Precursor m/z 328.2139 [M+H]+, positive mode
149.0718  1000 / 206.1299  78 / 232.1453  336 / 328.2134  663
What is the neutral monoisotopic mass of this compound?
327.2059
What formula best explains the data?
C18H25N5O
Looking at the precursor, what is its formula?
C18H26N5O+
What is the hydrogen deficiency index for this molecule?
9
Output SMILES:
Cc1cc(C)n(CC2CCCN2C(=O)c2cccnc2N(C)C)n1
Which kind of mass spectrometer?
Bruker timsTOF Pro 2
Which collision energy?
20 eV
CCS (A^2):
175.7
